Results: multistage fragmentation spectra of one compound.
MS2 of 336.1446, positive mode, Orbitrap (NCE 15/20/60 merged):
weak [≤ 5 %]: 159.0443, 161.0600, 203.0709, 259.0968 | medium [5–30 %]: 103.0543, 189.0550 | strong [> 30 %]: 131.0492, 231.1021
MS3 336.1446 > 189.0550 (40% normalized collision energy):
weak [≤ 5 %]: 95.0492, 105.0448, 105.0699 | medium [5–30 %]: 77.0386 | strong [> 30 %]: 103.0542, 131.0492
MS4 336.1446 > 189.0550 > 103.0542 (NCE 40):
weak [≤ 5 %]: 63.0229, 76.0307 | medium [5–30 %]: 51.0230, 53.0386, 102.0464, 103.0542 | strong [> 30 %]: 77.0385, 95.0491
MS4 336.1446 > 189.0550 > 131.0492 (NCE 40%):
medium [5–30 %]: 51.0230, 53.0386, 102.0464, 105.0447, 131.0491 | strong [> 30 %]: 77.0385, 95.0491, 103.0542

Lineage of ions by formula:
C17H22NO6+ -(C6H13NO3)-> C11H9O3+ -(C3H2O3)-> C8H7+
C17H22NO6+ -(C6H13NO3)-> C11H9O3+ -(C2H2O2)-> C9H7O+
1. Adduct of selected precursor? [M+NH4]+
2. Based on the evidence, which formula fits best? C17H18O6
3. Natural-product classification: Shikimates and Phenylpropanoids; Coumarins
4. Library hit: Hainanmurpanin
5. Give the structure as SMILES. c12ccc(OC)c(C(OC(C)=O)C(=O)C(C)C)c1oc(=O)cc2
6. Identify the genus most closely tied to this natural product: Murraya
